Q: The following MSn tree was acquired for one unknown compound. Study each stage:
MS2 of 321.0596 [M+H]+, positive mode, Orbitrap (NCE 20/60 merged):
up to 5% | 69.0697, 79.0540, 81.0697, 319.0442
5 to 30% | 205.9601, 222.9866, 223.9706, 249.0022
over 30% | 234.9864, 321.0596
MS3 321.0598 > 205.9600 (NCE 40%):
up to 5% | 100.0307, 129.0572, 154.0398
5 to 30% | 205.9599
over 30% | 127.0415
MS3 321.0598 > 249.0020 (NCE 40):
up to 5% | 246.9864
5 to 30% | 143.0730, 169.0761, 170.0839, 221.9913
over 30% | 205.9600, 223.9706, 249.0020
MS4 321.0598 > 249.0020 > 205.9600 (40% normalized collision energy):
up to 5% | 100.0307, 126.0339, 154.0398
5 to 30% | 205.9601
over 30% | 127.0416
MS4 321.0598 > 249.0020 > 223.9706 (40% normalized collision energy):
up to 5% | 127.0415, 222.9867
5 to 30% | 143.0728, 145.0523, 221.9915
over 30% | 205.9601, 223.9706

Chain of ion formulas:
C15H18BrN2O+ -(C6H13NO)-> C9H5BrN+
C15H18BrN2O+ -(C4H8O)-> C11H10BrN2+ -(C2H5N)-> C9H5BrN+
FORMULA: C15H17BrN2O
NAME: [1-(7-bromoquinolin-2-yl)piperidin-4-yl]methanol
SMILES: OCC1CCN(c2ccc3ccc(Br)cc3n2)CC1
